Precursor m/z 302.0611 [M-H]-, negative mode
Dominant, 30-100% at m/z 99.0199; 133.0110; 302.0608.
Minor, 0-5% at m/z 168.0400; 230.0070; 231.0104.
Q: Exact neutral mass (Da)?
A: 303.0678
Q: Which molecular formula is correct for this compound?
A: C14H13N3O3S
Q: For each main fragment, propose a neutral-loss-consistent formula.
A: 133.0110 C8H5S-, 99.0199 C3H3N2O2-
Q: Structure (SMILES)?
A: O=C(NCCN1C(=O)CNC1=O)c1csc2ccccc12
Q: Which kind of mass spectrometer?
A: Bruker timsTOF Pro 2
Q: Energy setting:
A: 20/40/60 eV combined
Q: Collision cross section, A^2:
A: 171.0
